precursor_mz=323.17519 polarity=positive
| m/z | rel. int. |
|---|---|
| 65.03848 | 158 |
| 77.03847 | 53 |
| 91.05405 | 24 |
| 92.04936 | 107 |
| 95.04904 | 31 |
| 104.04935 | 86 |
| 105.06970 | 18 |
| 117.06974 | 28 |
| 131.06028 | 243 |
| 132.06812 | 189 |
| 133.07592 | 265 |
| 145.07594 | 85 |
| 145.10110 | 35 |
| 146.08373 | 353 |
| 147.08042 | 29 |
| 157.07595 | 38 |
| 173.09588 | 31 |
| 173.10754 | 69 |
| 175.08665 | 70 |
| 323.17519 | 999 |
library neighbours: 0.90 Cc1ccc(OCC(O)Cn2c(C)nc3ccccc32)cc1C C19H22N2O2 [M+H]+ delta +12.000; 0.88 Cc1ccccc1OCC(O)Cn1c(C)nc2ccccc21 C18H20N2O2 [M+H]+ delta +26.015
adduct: [M+H]+
formula: C20H22N2O2
fragments: 146.08373 C9H10N2+, 133.07592 C8H9N2+, 132.06812 C8H8N2+, 131.06028 C8H7N2+, 65.03848 C5H5+
diagnostic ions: 77.03847 = phenyl
groups: alcohol; benzene ring; imidazole
smiles: Cc1nc2ccccc2n1CC(O)COc1ccc2c(c1)CCC2
instrument: Orbitrap ID-X, MSn scans merged into one pseudo-MS2
collision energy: stepped or merged NCE 20/40/45/60
